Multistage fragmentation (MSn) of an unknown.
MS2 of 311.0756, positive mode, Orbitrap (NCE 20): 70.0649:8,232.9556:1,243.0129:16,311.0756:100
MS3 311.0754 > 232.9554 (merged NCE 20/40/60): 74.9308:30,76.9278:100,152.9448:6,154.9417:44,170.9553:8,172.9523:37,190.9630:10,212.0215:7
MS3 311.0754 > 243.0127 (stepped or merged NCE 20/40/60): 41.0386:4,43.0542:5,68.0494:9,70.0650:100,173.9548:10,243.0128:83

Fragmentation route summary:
C14H20BrN2O+ -(C5H8)-> C9H12BrN2O+
Which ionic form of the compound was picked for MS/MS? [M+H]+
Write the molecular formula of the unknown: C14H19BrN2O
2D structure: Brc1cnccc1OC1CCN(C2CCCC2)C1
